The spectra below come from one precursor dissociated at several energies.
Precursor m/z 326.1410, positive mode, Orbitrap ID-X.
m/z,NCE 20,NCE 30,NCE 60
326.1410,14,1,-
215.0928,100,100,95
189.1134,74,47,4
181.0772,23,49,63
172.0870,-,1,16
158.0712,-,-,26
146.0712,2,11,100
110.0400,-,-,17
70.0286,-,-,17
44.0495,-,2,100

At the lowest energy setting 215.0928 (C11H11N4O+) is the base peak; at the highest, 44.0495 (C2H6N+) is.
1. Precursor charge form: [M+H]+
2. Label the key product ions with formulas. 215.0928 C11H11N4O+, 189.1134 C10H13N4+, 181.0772 C9H10FN2O+, 172.0870 C10H10N3+, 158.0712 C9H8N3+, 146.0712 C8H8N3+, 110.0400 C6H5FN+, 70.0286 C3H4NO+
3. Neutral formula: C17H16FN5O
4. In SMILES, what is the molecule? O=C(NCCn1ccc(-c2ccccn2)n1)Nc1ccc(F)cc1
